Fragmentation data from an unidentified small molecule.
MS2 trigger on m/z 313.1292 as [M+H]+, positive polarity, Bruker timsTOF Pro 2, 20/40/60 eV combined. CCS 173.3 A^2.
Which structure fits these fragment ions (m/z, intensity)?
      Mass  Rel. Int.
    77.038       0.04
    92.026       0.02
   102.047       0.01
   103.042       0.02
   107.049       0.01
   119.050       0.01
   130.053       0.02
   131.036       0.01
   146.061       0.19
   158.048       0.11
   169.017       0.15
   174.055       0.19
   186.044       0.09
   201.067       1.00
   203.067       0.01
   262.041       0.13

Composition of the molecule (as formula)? C16H16N4O3. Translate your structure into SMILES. COc1ccc(-c2n[nH]cc2C(=O)NCc2cc(C)on2)cc1.
